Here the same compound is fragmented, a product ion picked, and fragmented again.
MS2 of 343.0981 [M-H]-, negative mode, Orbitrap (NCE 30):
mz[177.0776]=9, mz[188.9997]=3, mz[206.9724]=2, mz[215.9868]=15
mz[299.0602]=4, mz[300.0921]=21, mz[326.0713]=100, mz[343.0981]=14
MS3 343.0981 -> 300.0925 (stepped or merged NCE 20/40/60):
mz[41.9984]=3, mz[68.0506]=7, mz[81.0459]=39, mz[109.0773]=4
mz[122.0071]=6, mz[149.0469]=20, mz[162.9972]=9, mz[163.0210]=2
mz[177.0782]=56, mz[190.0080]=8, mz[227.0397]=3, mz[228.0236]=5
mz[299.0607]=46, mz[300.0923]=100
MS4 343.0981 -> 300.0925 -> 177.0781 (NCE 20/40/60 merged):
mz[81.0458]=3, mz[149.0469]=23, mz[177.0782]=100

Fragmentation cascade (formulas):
C15H15N6O2S- -(CHNO)-> C14H14N5OS-
Question: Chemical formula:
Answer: C15H16N6O2S
Question: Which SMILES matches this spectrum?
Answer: CCn1nc(C)cc1C(=O)Nc1nc(-c2c[nH]c(C(N)=O)c2)cs1
